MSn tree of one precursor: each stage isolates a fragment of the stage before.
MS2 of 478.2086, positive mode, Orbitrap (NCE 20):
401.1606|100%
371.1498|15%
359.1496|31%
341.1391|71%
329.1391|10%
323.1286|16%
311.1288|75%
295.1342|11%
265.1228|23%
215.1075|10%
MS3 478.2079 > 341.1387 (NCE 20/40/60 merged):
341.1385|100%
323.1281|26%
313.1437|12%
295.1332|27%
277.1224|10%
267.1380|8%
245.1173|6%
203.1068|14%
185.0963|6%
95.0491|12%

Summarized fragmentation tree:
C24H32NO9+ -(C4H11NO4)-> C20H21O5+
- What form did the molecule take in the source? [M+NH4]+
- What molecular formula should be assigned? C24H28O9
- Biosynthesis-based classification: Terpenoids / Diterpenoids
- Structure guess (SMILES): CC(=O)OCC12C(=O)CC(C)C3(CC(c4ccoc4)OC3=O)C1CCC(OC(C)=O)C21CO1
- Proposed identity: Teucryeminone
